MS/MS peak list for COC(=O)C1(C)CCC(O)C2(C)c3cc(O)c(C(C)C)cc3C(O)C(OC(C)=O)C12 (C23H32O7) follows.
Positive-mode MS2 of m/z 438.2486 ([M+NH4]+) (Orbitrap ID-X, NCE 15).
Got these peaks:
325.1800,100  283.1697,72  311.1646,60  403.2120,56  361.2011,35  343.1906,22  265.1589,16  239.1489,11  371.1855,8  329.1749,6
